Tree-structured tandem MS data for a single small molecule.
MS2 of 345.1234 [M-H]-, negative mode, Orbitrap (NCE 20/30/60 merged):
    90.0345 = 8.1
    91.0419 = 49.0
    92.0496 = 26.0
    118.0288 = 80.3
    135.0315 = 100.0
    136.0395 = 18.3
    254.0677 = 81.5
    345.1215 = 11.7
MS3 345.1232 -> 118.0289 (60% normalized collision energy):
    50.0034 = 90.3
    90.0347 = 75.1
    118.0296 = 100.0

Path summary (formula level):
C21H17N2O3- -(C14H13NO2)-> C7H4NO-
What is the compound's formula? C21H18N2O3
What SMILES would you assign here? O=C(O)c1ccccc1NN=Cc1ccccc1OCc1ccccc1
